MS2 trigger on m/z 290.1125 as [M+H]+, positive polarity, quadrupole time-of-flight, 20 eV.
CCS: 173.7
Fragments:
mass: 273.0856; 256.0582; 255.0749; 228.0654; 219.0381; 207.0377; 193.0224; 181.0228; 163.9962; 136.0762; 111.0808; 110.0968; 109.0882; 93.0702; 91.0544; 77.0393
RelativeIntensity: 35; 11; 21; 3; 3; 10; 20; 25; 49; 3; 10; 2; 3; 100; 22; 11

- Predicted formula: C12H14F3N3O2
- Output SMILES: NC1CC(NC(=O)c2coc(C(F)(F)F)n2)C12CCC2
